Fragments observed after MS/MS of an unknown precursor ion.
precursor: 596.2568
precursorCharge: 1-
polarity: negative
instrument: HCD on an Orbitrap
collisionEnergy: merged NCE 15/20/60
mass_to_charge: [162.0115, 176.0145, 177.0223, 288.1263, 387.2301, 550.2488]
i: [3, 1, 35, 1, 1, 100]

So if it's [M+HCOO]-, the molecule itself is 596.2568 - 44.9982 = 551.2586 Da.
Tolerance 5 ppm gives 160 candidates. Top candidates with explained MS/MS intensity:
C34H34FN3O3 +0.3 ppm, 100%
C31H39Cl2N5 +0.6 ppm, 100%
C32H36F3N3S +0.7 ppm, 100%
Tied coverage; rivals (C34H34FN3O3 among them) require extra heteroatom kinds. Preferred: C31H39Cl2N5, +0.6 ppm, RDBE 14.
Fragments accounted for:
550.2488 C31H38Cl2N5-, loss of formic acid from the adduct (CH2O2)
177.0223 C9H6ClN2-, loss of C23H34ClN3O2
162.0115 C9H5ClN-, loss of C23H35ClN4O2
Taken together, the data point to CN(CCCCCCNc1ccnc2cc(Cl)ccc12)CCCCCCNc1ccnc2cc(Cl)ccc12 (C31H39Cl2N5).
